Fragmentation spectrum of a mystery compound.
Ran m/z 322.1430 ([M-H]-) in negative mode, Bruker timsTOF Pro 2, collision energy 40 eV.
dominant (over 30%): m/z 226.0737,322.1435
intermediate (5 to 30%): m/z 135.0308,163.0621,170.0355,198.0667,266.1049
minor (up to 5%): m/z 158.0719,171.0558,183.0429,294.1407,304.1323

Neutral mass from [M-H]-: 322.1430 + 1.0073 = 323.1503 Da.
At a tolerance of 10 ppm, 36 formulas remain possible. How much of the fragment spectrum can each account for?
C16H17N7O +2.5 ppm, 100%
C8H18F5N7O +3.0 ppm, 96%
C11H17F4N7 +6.6 ppm, 94%
C15H21N3O5 +6.7 ppm, 91%
Of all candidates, C16H17N7O explains the product ions best (+2.5 ppm, RDBE 12).
With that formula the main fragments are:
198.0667 C11H8N3O-, loss of C5H8N4
171.0558 C10H7N2O-, loss of C6H9N5
170.0355 C9H4N3O-, loss of C7H12N4
163.0621 C7H7N4O-, loss of C9H9N3
158.0719 C9H8N3-, loss of C7H8N4O
135.0308 C5H3N4O-, loss of C11H13N3
Fragment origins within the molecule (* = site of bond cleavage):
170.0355 *C(=O)c1ccc(-c2ncn(*)n2)cc1
163.0621 *C(=O)Nc1nnc2n1CCCC2
158.0719 *c1ccc(-c2ncn(C)n2)cc1
Everything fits Cn1cnc(-c2ccc(C(=O)Nc3nnc4n3CCCC4)cc2)n1, a C16H17N7O molecule.
